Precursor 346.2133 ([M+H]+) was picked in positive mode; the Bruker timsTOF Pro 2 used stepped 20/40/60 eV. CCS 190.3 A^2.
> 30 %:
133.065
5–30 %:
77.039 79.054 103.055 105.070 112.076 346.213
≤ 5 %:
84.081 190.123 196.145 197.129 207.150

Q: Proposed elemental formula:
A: C19H27N3O3
Q: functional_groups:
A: amide; lactam; benzene ring
Q: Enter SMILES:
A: CCc1ccc(C(=O)NC(C)CNC(=O)C2CCCC(=O)N2C)cc1
